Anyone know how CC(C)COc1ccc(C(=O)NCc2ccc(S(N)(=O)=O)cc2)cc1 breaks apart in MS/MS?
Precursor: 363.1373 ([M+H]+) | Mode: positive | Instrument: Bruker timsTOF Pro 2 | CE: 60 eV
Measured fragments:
+++, over 30%: [106.066 [C7H8N+],107.050 [C7H7O+],121.029 [C7H5O2+]]
++, 5 to 30%: [77.039 [C6H5+],79.055 [C6H7+],89.039 [C7H5+],93.034 [C6H5O+]]
+, up to 5%: [120.045 [C7H6NO+]]
